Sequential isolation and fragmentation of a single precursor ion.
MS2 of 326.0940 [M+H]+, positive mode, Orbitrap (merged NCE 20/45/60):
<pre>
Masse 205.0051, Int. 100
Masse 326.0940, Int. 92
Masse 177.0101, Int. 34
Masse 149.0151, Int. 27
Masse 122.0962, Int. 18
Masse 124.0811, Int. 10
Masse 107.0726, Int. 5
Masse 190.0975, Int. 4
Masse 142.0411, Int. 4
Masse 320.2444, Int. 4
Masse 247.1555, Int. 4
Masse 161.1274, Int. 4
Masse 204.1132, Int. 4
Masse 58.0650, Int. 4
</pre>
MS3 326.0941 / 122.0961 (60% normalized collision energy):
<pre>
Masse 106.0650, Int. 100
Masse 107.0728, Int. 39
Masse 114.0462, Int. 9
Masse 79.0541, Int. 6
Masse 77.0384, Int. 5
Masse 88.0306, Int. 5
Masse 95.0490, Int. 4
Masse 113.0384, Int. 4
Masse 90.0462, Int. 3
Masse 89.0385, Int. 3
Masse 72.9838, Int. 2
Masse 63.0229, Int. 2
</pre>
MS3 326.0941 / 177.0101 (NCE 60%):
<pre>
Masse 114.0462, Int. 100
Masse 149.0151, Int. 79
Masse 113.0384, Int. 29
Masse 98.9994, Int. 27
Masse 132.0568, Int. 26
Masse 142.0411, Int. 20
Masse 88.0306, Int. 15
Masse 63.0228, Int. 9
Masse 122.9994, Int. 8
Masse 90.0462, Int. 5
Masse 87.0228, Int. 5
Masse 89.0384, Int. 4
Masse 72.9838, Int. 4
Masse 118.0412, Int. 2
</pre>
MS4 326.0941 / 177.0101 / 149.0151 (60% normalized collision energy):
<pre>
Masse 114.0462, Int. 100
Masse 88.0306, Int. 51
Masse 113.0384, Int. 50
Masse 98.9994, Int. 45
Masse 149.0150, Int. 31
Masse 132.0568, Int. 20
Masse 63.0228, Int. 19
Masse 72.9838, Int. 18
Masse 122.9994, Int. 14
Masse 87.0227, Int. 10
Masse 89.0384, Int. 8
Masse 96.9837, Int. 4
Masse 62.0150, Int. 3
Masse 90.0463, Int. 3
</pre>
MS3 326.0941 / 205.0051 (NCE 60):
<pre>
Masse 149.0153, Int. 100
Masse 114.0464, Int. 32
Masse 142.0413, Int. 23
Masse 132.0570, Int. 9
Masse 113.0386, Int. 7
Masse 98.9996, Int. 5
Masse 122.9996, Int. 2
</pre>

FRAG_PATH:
C19H17ClNO2+, minus C11H5ClO2 gives C8H12N+
C19H17ClNO2+, minus C9H11NO gives C10H6ClO+, minus CO gives C9H6Cl+
C19H17ClNO2+, minus C8H11N gives C11H6ClO2+
Q: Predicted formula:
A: C19H16ClNO2
Q: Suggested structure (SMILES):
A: Cc1cccc(C)c1NC(=O)C1=Cc2cc(Cl)ccc2OC=C1
Q: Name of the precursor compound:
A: 7-chloro-N-(2,6-dimethylphenyl)-1-benzoxepine-4-carboxamide
